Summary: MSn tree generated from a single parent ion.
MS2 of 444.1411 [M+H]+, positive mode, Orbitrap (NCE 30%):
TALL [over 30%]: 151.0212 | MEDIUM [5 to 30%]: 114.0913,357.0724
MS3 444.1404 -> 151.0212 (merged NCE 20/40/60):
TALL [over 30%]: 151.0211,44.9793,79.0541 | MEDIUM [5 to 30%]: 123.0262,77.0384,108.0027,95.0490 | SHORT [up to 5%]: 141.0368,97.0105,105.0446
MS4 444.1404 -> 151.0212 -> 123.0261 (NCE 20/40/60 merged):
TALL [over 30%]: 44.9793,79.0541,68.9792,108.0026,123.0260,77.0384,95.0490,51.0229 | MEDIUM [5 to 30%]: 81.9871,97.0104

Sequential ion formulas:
C22H26N3O3S2+ -(C14H19N3O2S)-> C8H7OS+ -(CO)-> C7H7S+
MolecularFormula:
C22H25N3O3S2
Deduced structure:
COc1ccc2sc(N(CCN3CCOCC3)C(=O)c3ccc(SC)cc3)nc2c1
